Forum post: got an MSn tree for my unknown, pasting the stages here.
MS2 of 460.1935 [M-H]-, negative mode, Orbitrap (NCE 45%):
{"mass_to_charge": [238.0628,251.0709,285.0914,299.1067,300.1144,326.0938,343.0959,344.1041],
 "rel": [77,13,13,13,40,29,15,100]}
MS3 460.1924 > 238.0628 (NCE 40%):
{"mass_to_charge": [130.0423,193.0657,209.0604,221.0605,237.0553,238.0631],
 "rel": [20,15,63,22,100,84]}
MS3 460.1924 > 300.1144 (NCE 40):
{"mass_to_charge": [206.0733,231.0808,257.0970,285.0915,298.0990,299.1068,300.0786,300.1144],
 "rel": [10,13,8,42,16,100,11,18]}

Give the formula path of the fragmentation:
C28H27FNO4- -(C13H17FNO)-> C15H10O3-
C28H27FNO4- -(C7H11FNO2)-> C21H16O2-
Q: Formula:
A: C28H28FNO4
Q: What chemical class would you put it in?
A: Phenylpropanoids and polyketides > Flavonoids > Hydroxyflavonoids
Q: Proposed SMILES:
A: CC1=C(c2cccc(O)c2)C(c2ccc(OCCN3CC(CF)C3)cc2)Oc2ccc(O)cc21
